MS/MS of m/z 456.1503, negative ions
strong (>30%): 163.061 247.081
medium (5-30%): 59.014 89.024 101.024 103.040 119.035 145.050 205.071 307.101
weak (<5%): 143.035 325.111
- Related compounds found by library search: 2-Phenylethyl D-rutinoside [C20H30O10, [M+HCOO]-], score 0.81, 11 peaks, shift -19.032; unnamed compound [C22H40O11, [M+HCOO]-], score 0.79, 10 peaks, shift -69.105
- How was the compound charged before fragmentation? [M-H]-
- Candidate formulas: C15H28ClN5O9 (0.0 ppm), C20H27NO11 (-1.8 ppm), C22H27ClF3N3S (+2.1 ppm), C20H18F3N9O (-2.3 ppm), C17H28ClN9S2 (-4.8 ppm); 119 CHNOPSFCl formulas within 5 ppm
- Which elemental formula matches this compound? C20H27NO11
- Key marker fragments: 59.014 = acetate or sugar cross-ring ion
- double_bond_equivalents: 8
- Identify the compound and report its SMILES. CC1OC(OC2C(OC(C#N)c3ccc(O)cc3)OC(CO)C(O)C2O)C(O)C(O)C1O
- Instrument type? Orbitrap ID-X
- Collision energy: NCE 20
